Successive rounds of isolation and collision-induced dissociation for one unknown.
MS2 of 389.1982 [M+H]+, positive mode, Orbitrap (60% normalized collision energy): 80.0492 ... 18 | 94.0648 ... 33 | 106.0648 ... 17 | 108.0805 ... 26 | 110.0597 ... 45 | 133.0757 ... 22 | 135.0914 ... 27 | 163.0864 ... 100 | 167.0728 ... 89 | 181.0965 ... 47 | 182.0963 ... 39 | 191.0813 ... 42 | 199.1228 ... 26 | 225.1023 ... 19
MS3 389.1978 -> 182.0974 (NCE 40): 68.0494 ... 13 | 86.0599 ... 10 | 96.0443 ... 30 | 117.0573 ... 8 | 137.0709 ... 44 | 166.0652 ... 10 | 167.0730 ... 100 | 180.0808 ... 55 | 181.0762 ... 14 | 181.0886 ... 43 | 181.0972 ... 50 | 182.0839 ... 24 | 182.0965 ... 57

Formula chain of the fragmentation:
C23H25N4O2+ -(C10H13N3O2)-> C13H12N+
Elemental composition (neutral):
C23H24N4O2
SMILES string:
Cc1ccc(Cc2ccccn2)cc1NC(=O)c1cncc(N2CCOCC2)c1
